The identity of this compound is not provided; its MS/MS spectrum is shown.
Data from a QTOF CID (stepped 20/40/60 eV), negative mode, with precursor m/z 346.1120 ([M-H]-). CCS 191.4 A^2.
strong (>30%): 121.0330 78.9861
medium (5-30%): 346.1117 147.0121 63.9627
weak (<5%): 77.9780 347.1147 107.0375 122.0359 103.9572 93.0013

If [M-H]- is correct, the neutral compound is 346.1120 + 1.0073 = 347.1193 Da.
Formula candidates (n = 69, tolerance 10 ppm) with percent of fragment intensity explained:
C18H21NO4S +0.4 ppm, 99%
C11H21N7O2S2 -1.6 ppm, 99%
C15H22FNO5S -2.9 ppm, 99%
C13H22ClN5O2S +2.9 ppm, 99%
C12H22N5O3PS +3.4 ppm, 99%
While C18H21NO4S and C11H21N7O2S2 explain an equal share of the peaks, the assignment goes to C18H21NO4S (+0.4 ppm, RDBE 9).
Subformula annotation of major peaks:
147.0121 C5H7O3S-, loss of C13H13NO
121.0330 C4H9O2S-, loss of C14H11NO2
78.9861 CH3O2S-, loss of C17H17NO2
77.9780 CH2O2S-, loss of C17H18NO2
63.9627 O2S-, loss of C18H20NO2
Fragments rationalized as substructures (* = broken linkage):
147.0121 *C(=O)CS(=O)(=O)CCC
121.0330 *CS(=O)(=O)CCC
Solution: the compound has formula C18H21NO4S and SMILES CCCS(=O)(=O)CC(=O)Nc1ccc(Oc2cccc(C)c2)cc1.
